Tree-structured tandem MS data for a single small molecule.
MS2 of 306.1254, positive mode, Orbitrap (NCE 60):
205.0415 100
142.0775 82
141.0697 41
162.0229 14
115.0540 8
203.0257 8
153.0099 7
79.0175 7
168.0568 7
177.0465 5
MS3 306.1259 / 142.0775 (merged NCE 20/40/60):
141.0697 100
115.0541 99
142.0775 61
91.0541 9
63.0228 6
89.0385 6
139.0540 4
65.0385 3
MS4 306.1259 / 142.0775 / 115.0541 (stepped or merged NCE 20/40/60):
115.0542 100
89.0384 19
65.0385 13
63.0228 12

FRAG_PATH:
C17H21ClNO2+, minus C6H11ClNO2 gives C11H10+, minus C2H3 gives C9H7+
Which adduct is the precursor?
[M+H]+
What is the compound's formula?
C17H20ClNO2
Putative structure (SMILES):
Cc1c(Cl)cccc1-c1ccc(CNCC2CCCO2)o1
Which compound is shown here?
1-[5-(3-chloro-2-methylphenyl)furan-2-yl]-N-(tetrahydrofuran-2-ylmethyl)methanamine
